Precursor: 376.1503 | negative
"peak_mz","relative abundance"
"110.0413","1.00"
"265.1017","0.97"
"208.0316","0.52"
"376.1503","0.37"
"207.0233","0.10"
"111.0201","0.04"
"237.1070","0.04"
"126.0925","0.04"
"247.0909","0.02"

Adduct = [M-H]-
Candidate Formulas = C19H24FN3O2S (+0.7 ppm), C12H21F2N9OS (+4.8 ppm), C19H19N7O2 (-6.5 ppm), C16H20FN7O3 (-9.5 ppm); 92 CHNOPSFCl formulas within 10 ppm
Formula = C19H24FN3O2S
Fragments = 265.1017 C13H17N2O2S-; 207.0233 C9H7N2O2S-; 110.0413 C6H5FN-
Smiles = CC(C)(C)N(CC(=O)NCc1cccs1)CC(=O)Nc1ccc(F)cc1
Name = 2-[tert-butyl({[(4-fluorophenyl)carbamoyl]methyl})amino]-N-[(thiophen-2-yl)methyl]acetamide
Instrument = Bruker timsTOF Pro 2
Collision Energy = 20 eV
Ccs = 190.3
